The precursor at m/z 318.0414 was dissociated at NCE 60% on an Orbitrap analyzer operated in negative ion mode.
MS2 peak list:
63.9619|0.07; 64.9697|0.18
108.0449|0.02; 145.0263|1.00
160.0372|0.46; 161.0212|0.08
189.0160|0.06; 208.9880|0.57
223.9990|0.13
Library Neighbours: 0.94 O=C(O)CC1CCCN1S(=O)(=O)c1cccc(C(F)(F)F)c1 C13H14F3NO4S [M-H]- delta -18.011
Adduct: [M-H]-
Formula: C13H12F3NO3S
Precursor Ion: C13H11F3NO3S-
Fragments: 64.9697 HO2S-, 63.9619 O2S-
Groups: sulfonamide, benzene ring, furan, trifluoromethyl
Smiles: O=S(=O)(NCCc1ccoc1)c1cccc(C(F)(F)F)c1
